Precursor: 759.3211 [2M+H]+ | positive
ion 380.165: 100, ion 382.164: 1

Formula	C18H25N3O4S
Instrument	Bruker timsTOF Pro 2
Collision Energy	20 eV
Ccs	274.0
